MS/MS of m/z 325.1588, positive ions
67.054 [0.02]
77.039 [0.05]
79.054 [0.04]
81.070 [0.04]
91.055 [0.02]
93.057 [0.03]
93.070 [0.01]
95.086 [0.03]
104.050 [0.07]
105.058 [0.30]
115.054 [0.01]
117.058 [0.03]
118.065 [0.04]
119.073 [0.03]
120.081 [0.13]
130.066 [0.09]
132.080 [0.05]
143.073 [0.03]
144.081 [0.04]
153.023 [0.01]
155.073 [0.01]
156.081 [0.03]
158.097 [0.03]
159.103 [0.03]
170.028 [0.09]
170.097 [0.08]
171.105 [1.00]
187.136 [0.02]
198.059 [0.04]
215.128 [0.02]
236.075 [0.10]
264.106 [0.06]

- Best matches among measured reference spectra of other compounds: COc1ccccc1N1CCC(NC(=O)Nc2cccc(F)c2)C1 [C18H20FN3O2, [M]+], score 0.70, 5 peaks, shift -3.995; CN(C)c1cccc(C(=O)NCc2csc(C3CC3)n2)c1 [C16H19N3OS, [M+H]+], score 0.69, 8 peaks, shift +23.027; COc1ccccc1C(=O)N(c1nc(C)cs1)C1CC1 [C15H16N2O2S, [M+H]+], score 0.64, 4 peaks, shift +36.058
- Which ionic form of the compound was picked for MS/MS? [M+H]+
- Formula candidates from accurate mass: C16H22ClFN4 (-0.6 ppm), C16H24N2O3S (+2.3 ppm), C21H21FO2 (-3.2 ppm), C15H27Cl2FN2 (-6.2 ppm), C13H26Cl2N4O (+9.7 ppm); 39 CHNOPSFCl formulas within 10 ppm
- What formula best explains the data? C16H24N2O3S
- Indicative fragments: 77.039 = phenyl
- Compute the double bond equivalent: 6
- Groups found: amide, sulfone, aniline nitrogen, benzene ring, piperidine
- SMILES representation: N1(c2ccc(S(=O)(=O)CC)cc2)CCCC(CCC(N)=O)C1
- Which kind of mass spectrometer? Bruker timsTOF Pro 2
- Energy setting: 60 eV
- Collision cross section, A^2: 180.7
